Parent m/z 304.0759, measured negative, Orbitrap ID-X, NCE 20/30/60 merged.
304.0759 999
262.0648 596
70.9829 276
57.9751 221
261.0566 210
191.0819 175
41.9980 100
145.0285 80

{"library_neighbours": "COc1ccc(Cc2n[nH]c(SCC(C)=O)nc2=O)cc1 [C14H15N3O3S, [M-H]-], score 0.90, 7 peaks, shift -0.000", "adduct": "[M-H]-", "formula": "C14H15N3O3S", "precursor_ion": "C14H14N3O3S-", "rdbe": "9", "smiles": "O=C(CSc1ccc(-c2ccco2)nn1)N1CCOCC1"}
